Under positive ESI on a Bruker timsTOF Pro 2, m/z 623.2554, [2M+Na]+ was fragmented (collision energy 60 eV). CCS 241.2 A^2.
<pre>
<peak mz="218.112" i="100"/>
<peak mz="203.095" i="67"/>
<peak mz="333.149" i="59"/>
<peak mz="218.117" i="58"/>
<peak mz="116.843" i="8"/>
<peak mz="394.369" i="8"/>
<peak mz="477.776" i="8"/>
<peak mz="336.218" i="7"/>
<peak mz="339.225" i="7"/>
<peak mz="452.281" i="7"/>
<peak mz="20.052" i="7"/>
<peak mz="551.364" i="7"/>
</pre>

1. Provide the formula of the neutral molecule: C14H16N6O2
2. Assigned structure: COc1ccc(CN(C)c2ccc3nnnn3n2)c(OC)c1
